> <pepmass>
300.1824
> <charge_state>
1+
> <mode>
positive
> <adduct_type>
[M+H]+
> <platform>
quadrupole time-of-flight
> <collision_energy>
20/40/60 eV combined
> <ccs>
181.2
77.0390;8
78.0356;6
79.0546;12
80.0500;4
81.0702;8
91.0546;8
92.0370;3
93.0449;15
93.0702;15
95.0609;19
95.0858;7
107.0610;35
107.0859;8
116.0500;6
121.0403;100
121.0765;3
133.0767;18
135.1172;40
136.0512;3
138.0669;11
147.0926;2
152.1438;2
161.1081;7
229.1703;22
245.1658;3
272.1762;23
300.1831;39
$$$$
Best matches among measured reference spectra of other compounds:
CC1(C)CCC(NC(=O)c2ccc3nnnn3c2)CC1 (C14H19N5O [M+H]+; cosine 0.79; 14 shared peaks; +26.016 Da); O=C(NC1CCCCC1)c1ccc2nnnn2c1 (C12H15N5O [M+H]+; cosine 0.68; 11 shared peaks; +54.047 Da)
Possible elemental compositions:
C16H21N5O (+1.7 ppm), C13H22FN5O2 (-2.1 ppm), C12H26FNO6 (+2.4 ppm), C10H23F2N5O3 (-5.9 ppm); 17 CHNOPSFCl formulas within 10 ppm
Formula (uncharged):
C16H21N5O
Give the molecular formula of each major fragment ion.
135.1172 C10H15+, 107.0859 C8H11+, 95.0858 C7H11+, 93.0702 C7H9+, 91.0546 C7H7+, 81.0702 C6H9+, 79.0546 C6H7+, 77.0390 C6H5+
Which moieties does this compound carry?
amide; pyridine
Give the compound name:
N-{spiro[4.5]decan-6-yl}-[1,2,3,4]tetrazolo[1,5-a]pyridine-6-carboxamide
Structure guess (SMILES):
O=C(NC1CCCCC12CCCC2)c1ccc2nnnn2c1
